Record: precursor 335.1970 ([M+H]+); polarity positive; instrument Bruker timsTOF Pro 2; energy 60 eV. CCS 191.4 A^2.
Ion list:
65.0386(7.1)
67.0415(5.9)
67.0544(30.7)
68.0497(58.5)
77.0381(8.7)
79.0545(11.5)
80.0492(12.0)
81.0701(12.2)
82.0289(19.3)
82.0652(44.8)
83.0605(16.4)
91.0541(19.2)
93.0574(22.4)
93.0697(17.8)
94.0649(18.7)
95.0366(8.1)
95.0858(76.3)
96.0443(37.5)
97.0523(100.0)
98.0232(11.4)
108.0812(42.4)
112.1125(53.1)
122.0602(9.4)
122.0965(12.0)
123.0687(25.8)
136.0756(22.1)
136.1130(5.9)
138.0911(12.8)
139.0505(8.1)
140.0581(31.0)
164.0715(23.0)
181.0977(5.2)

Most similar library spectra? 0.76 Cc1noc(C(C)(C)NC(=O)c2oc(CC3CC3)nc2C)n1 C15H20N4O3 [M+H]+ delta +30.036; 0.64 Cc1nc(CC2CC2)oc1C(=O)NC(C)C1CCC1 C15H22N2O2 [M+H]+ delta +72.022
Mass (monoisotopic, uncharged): 334.1893
Predicted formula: C18H26N2O4
Structural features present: ester, amide, methoxy
In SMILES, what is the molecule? COC(=O)C1(NC(=O)c2oc(CC3CC3)nc2C)CCCCCC1
